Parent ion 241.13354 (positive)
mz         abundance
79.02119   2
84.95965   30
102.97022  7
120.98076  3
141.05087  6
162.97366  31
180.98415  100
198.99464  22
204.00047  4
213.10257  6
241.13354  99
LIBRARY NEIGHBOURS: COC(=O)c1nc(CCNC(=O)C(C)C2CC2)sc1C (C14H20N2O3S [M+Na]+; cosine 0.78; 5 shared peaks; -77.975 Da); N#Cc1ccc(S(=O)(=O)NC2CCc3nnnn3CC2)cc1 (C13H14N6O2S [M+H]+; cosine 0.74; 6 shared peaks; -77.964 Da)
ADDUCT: [M+H-H2O]+
CANDIDATE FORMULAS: C15H18N2O2 (0.0 ppm), C6H20FN6O2P (-0.4 ppm), C8H18N8S (-2.7 ppm); 8 CHNOPSFCl formulas within 5 ppm
FORMULA: C15H18N2O2
INSTRUMENT: Orbitrap ID-X
COLLISION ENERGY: NCE 20%
